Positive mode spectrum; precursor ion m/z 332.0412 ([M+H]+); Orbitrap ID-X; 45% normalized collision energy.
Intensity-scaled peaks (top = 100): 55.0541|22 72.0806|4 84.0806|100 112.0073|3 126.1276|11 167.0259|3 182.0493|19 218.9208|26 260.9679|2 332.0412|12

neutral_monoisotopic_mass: 331.0339
Predicted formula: C14H19BrClNO
Peak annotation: 218.9208 C7H5BrClO+; 182.0493 C10H11ClO+; 126.1276 C8H16N+; 84.0806 C5H10N+; 55.0541 C4H7+
Compound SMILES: C1CCN(CCCCOc2ccc(Br)cc2Cl)C1
What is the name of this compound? 1-[4-(4-bromo-2-chlorophenoxy)butyl]pyrrolidine
